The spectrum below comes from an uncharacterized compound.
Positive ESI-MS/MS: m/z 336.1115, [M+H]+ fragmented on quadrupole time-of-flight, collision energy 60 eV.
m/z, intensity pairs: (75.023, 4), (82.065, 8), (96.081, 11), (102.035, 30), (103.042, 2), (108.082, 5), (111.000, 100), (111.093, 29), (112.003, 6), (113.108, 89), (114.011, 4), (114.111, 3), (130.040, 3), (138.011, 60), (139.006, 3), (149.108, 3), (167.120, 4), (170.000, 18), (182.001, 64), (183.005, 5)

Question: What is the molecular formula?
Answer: C16H18ClN3O3
Question: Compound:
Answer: 3-{3-[(3aR,6aS)-octahydropyrrolo[3,4-c]pyrrol-2-yl]-3-oxopropyl}-6-chloro-2,3-dihydro-1,3-benzoxazol-2-one
Question: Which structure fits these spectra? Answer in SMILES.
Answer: O=C(CCn1c(=O)oc2cc(Cl)ccc21)N1CC2CNCC2C1
